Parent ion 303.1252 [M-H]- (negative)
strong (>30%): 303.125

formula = C18H16N4O
smiles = N(Cc1ccc2c(c1)ncn2C)C(=O)c1ccc2cc[nH]c2c1
name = N-[(1-METHYL-1H-1,3-BENZODIAZOL-5-YL)METHYL]-1H-INDOLE-6-CARBOXAMIDE
instrument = Orbitrap ID-X
collision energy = NCE 20%
